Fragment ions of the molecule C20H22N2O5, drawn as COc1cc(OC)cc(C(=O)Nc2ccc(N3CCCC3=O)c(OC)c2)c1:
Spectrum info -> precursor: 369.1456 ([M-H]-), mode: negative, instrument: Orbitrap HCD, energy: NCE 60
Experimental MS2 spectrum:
61.988 / 78
95.013 / 40
122.037 / 50
123.009 / 6
138.032 / 6
148.028 / 7
162.056 / 30
217.062 / 100
284.093 / 27
297.088 / 21
298.106 / 5
353.115 / 7
